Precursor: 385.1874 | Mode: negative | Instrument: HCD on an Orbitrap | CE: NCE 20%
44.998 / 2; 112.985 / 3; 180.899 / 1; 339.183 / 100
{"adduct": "[M+HCOO]-", "candidate_formulas": "C18H28O6 (+1.8 ppm), C19H24N4O2 (-2.1 ppm), C14H27F3N4S (-4.9 ppm); 19 CHNOPSFCl formulas within 5 ppm", "formula": "C19H24N4O2", "fragments": "339.183 C19H23N4O2-", "rdbe": "10"}
